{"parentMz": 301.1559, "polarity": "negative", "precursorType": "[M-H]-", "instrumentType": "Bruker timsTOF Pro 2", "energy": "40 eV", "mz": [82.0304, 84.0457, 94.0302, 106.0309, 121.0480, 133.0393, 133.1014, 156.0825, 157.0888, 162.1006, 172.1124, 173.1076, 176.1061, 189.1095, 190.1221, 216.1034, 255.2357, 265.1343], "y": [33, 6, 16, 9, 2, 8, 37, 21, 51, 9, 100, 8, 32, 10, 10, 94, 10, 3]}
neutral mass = 302.1630
formula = C17H22N2O3
fragments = 216.1034 C13H14NO2-, 190.1221 C12H16NO-, 176.1061 C11H14NO-, 172.1124 C12H14N-, 156.0825 C11H10N-, 133.1014 C10H13-, 94.0302 C5H4NO-, 82.0304 C4H4NO-
smiles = CC(C)(C)c1ccc(C(=O)NCC(=O)NCC#CCO)cc1
